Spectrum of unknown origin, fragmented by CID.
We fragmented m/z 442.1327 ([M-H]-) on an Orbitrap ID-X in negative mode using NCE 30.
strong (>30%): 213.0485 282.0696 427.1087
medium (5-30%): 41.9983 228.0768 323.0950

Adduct [M-H]- -> M = 442.1327 + 1.0073 = 443.1400 Da
How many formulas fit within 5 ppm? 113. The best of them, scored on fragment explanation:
C21H27F2NO3S2 -0.1 ppm, 100%
C15H21N7O9 -0.2 ppm, 100%
C21H19F2N5O4 -1.2 ppm, 100%
C24H21N5O2S -3.7 ppm, 100%
Fragments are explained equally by C24H21N5O2S and C15H21N7O9; identified formula C24H21N5O2S (-3.7 ppm, RDBE 17).
Major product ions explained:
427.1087 C23H17N5O2S-, loss of a methyl radical (CH3)
228.0768 C12H10N3O2-, loss of C12H10N2S
213.0485 C12H9N2S-, loss of C12H11N3O2
41.9983 CNO-, loss of C23H20N4OS; cyanate
Product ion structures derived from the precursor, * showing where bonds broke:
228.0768 *C(=O)Nc1c(C)n(C)n(-c2ccccc2)c1=O
213.0485 *c1cc2c(C)nn(-c3ccccc3)c2s1
Note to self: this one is Cc1nn(-c2ccccc2)c2sc(C(=O)Nc3c(C)n(C)n(-c4ccccc4)c3=O)cc12, C24H21N5O2S.
